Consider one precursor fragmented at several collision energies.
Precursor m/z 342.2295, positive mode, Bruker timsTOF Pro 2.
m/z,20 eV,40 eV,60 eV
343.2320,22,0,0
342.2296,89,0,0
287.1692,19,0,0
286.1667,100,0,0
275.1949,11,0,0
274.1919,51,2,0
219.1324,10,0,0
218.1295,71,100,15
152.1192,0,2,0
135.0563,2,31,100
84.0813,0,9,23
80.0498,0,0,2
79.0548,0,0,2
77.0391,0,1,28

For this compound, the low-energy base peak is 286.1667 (C15H20N5O+) and the high-energy base peak is 135.0563 (C7H7N2O+).
Adduct: [M+H]+
Fragments: 286.1667 C15H20N5O+; 274.1919 C16H24N3O+; 218.1295 C12H16N3O+; 135.0563 C7H7N2O+; 84.0813 C5H10N+
Formula: C19H27N5O
Smiles: CC(C)(C)n1nc(C(=O)N2CCCC2Cn2cccn2)cc1C1CC1
Name: 1-tert-butyl-5-cyclopropyl-3-{2-[(1H-pyrazol-1-yl)methyl]pyrrolidine-1-carbonyl}-1H-pyrazole
